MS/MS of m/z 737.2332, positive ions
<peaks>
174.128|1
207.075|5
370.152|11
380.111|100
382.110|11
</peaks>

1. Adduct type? [2M+Na]+
2. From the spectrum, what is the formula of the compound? C17H21F2NO3S
3. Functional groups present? amide; sulfone; benzene ring; aryl fluoride
4. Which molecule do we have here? N-{[1-(2,6-difluorophenyl)cyclopentyl]methyl}-1,1-dioxo-1lambda6-thiolane-3-carboxamide
5. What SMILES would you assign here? O=S1(=O)CCC(C(=O)NCC2(c3c(F)cccc3F)CCCC2)C1
6. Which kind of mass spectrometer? Bruker timsTOF Pro 2
7. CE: 60 eV
8. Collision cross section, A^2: 256.1
